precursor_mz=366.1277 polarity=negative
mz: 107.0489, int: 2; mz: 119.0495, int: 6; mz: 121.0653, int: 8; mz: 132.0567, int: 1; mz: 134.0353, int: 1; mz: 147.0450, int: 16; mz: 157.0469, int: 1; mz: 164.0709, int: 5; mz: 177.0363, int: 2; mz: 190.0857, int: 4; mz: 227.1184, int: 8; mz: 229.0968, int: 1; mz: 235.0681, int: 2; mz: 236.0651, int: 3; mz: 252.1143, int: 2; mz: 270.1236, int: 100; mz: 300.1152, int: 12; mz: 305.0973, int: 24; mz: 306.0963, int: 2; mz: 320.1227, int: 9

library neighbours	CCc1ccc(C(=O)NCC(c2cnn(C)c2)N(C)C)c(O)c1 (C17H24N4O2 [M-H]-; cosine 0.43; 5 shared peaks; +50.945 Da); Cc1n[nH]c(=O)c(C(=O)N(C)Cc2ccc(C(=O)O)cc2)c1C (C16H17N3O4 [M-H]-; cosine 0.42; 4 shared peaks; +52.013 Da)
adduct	[M+HCOO]-
formula	C16H17F2N3O2
smiles	c1c(CCC(=O)NC(C)c2cnccn2)cccc1OC(F)F
instrument	Bruker timsTOF Pro 2
collision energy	40 eV
ccs	191.2
